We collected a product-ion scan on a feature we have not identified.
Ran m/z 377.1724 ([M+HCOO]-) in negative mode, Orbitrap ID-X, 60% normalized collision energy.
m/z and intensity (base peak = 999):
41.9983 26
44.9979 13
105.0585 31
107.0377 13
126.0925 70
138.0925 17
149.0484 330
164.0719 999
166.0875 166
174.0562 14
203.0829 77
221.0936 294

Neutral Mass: 332.1736
Precursor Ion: C19H25N2O6-
Fragments: 221.0936 C11H13N2O3-; 203.0829 C11H11N2O2-; 166.0875 C9H12NO2-; 164.0719 C9H10NO2-; 149.0484 C8H7NO2-
Diagnostic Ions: 41.9983 = cyanate
Formula: C18H24N2O4
Rdbe: 8
Groups: ester; amide; methoxy; benzene ring
Smiles: COC(=O)c1ccc(NC(=O)CNC(=O)C2CCCCC2)c(C)c1
